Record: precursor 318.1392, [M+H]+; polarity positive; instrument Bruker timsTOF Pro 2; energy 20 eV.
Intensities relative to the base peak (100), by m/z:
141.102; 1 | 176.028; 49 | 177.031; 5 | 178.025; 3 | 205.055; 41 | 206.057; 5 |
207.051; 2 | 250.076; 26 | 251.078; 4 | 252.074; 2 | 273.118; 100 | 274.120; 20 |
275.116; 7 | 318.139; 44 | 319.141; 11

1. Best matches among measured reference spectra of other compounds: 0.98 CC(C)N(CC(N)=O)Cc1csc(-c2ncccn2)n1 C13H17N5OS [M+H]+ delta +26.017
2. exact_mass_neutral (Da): 317.1310
3. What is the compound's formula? C15H19N5OS
4. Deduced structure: NC(=O)CN(Cc1csc(-c2ncccn2)n1)C1CCCC1
